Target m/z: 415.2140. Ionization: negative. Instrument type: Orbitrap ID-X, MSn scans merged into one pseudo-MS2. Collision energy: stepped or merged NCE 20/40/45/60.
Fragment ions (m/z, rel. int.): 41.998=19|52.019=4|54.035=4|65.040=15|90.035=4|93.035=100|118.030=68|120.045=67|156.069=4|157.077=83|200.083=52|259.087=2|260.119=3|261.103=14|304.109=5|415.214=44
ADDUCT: [M-H]-
FORMULA: C25H28N4O2
FRAGMENTS: 200.083 C11H10N3O-, 157.077 C10H9N2-, 120.045 C7H6NO-, 118.030 C7H4NO-, 93.035 C6H5O-
GROUPS: amide, tertiary amine, benzene ring, piperidine, imidazole
SMILES: Cc1[nH]c(-c2ccccc2)nc1C(=O)NC1CC2(CCN(C)CC2)Oc2ccccc21
